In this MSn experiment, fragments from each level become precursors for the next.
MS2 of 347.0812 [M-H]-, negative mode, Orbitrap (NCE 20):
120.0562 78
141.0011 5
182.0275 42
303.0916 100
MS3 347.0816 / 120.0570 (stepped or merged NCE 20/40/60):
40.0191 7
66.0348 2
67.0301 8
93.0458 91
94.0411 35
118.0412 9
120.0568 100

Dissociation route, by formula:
C15H15N4O4S-, minus C9H9NO4S gives C6H6N3-
- Which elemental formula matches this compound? C15H16N4O4S
- SMILES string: O=C(O)c1ccccc1S(=O)(=O)N1CCN(c2cnccn2)CC1
